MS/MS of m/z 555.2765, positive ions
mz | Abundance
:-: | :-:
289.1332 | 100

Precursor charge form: [2M+Na]+
Mass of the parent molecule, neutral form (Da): 266.1431
Elemental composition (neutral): C14H19FN2O2
MS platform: Bruker timsTOF Pro 2
Energy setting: 20/40/60 eV combined
CCS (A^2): 223.4
